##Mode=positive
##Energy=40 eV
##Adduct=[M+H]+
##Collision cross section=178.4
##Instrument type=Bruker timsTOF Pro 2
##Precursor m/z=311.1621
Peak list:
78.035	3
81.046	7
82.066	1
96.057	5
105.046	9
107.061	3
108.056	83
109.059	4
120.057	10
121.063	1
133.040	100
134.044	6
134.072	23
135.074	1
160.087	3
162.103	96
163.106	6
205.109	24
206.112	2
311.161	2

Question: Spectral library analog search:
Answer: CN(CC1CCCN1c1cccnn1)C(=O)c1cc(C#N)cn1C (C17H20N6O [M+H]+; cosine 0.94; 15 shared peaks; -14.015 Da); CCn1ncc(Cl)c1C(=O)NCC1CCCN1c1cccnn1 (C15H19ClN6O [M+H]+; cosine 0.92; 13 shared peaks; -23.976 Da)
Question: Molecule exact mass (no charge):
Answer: 310.1542
Question: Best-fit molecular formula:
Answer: C16H18N6O
Question: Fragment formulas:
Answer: 162.103 C9H12N3+; 133.040 C7H5N2O+; 108.056 C5H6N3+
Question: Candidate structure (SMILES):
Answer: Cn1cc(C#N)cc1C(=O)NCC1CCCN1c1cccnn1
